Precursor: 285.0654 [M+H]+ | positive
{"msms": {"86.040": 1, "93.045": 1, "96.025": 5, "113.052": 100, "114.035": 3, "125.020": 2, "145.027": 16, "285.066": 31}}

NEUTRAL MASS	284.0573
FORMULA	C13H8F4N2O
PRECURSOR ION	C13H9F4N2O+
FRAGMENTS	96.025 C5H3FN+
SMILES	O=C(Cc1cc(F)c(F)cc1F)Nc1ccncc1F
INSTRUMENT	Bruker timsTOF Pro 2
COLLISION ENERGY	stepped 20/40/60 eV
CCS	161.0
